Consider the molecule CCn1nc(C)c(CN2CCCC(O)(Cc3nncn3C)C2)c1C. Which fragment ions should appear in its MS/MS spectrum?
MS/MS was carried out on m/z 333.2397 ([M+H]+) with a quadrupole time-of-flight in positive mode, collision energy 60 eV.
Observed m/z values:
#Product m/z	abundance	label
68.050	5.8	C4H6N+
109.077	100.0	C6H9N2+
137.108	33.2	C8H13N2+
